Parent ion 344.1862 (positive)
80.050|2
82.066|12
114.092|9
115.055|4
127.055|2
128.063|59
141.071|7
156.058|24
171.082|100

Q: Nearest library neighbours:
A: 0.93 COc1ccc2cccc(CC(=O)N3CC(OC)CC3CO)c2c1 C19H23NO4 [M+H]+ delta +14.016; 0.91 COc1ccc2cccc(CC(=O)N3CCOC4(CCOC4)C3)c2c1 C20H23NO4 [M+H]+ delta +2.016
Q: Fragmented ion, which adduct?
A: [M+H]+
Q: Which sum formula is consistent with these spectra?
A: C20H25NO4
Q: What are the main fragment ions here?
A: 171.082 C12H11O+, 156.058 C11H8O+, 128.063 C10H8+
Q: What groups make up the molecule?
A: amide, methoxy, benzene ring, pyrrolidine
Q: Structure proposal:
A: COCC1CC(OC)CN1C(=O)Cc1cccc2ccc(OC)cc12
Q: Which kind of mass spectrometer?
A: Bruker timsTOF Pro 2
Q: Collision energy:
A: 60 eV
Q: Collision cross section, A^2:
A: 178.6
